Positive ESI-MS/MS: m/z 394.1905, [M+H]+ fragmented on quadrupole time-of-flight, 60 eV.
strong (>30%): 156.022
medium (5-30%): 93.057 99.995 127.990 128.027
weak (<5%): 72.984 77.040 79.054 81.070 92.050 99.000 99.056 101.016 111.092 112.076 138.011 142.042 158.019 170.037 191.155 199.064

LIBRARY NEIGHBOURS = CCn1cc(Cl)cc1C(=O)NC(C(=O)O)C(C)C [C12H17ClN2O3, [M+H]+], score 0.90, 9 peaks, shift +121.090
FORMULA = C20H28ClN3O3
FRAGMENTS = 156.022 C7H7ClNO+; 127.990 C5H3ClNO+; 99.995 C4H3ClN+
SMILES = CCn1cc(Cl)cc1C(=O)N1CCN(C(=O)C2CC2)C2(CCOCC2)CC1
